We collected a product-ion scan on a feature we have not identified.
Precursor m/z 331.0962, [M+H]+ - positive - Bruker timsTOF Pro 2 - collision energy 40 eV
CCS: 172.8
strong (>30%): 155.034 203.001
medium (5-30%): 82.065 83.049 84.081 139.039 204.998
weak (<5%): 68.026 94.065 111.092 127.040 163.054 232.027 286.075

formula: C13H18N2O6S
smiles: COC(=O)c1cc(S(=O)(=O)N2CCC(C(N)=O)CC2)c(C)o1
